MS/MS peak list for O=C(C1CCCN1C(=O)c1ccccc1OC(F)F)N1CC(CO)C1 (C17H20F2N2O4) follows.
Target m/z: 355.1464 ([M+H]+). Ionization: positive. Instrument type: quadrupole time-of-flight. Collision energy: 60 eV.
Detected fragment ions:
74.0153  53; 74.0180  23; 75.0227  76; 93.0346  24; 95.0297  1000; 98.0698  25; 121.0295  261; 123.0248  915; 124.0416  22; 171.0255  779
CCS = 176.9
